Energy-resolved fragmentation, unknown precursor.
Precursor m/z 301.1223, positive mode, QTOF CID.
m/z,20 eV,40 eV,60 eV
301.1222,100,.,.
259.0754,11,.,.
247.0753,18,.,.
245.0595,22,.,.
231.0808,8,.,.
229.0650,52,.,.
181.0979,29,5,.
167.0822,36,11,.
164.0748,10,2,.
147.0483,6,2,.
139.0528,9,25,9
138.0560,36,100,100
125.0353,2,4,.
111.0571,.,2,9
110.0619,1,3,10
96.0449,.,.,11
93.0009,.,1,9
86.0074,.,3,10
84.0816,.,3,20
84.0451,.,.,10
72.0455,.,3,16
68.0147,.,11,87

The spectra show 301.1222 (C13H21N2O4S+) as the strongest signal at low energy, with 138.0560 (C7H8NO2+) taking its place at high energy.
Q: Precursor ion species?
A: [M+H]+
Q: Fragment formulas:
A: 259.0754 C10H15N2O4S+; 247.0753 C9H15N2O4S+; 245.0595 C9H13N2O4S+; 229.0650 C9H13N2O3S+; 181.0979 C9H13N2O2+; 167.0822 C8H11N2O2+; 138.0560 C7H8NO2+; 96.0449 C5H6NO+
Q: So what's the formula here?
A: C13H20N2O4S
Q: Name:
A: 2,3-dimethyl-4-[3-(propan-2-yl)-1,2-oxazole-5-carbonyl]-1lambda6-thiomorpholine-1,1-dione
Q: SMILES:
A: CC(C)c1cc(C(=O)N2CCS(=O)(=O)C(C)C2C)on1
